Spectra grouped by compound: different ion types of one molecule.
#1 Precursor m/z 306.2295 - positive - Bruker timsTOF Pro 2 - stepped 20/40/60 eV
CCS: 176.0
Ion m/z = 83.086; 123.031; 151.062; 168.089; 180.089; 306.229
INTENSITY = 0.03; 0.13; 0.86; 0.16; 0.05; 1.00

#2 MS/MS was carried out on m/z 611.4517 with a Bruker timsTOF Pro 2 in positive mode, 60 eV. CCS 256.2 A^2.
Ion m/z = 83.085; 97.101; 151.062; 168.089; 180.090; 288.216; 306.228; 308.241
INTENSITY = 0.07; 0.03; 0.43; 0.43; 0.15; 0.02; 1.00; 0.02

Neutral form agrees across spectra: 305.2222 from 306.2295 as [M+H]+, 305.2222 from 611.4517 as [2M+H]+.
Question: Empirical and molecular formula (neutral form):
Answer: C16H27N5O
Question: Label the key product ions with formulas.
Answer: from the [2M+H]+ precursor, 306.228 C16H28N5O+, 180.090 C7H10N5O+, 168.089 C6H10N5O+, 151.062 C6H7N4O+, 83.085 C6H11+
Question: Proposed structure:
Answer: n1c(C(=O)N2CCCC2(CCC)CCC)nn2c1NCCC2
